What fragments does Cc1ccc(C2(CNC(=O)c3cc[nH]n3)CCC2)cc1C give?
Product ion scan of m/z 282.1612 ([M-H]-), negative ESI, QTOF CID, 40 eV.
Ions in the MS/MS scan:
Major [>30%]:
67.030 [C3H3N2-], 254.129 [C15H16N3O-], 184.112 [C13H14N-], 282.163
Moderate [5-30%]:
122.034 [C5H4N3O-], 65.015 [C3HN2-], 121.027, 211.124
